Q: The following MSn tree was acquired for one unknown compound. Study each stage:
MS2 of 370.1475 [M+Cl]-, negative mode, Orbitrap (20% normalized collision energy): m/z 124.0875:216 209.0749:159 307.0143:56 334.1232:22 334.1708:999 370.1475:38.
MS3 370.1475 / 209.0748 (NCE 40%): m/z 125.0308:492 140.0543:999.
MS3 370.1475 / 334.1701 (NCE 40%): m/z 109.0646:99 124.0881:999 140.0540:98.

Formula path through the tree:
C16H25ClN5OS-, minus C6H12ClN3 gives C10H13N2OS-
C16H25ClN5OS-, minus ClH gives C16H24N5OS-
Formula	C16H25N5OS
Smiles	c1(NC(=O)NC(C)c2nc(C(C)(C)C)cs2)cc(CC)nn1C
